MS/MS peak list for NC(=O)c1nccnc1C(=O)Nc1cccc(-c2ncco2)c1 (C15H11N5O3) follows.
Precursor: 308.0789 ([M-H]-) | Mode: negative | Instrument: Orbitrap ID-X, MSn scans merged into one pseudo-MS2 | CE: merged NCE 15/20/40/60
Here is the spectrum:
m/z: 159.0561 148.0150 117.0458 68.0140 41.9984
rel. int.: 28 100 22 5 39
